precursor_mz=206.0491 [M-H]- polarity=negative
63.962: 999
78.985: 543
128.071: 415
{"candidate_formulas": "C7H13NO4S (-0.7 ppm), C5H7F2N5O2 (-2.0 ppm), C8H6FN5O (+3.6 ppm); 5 CHNOPSFCl formulas within 5 ppm", "formula": "C7H13NO4S", "precursor_ion": "C7H12NO4S-", "smiles": "CS(=O)(=O)N1CCCCC1C(=O)O", "name": "1-(methylsulfonyl)piperidine-2-carboxylic acid", "instrument": "Orbitrap ID-X", "collision_energy": "NCE 60"}
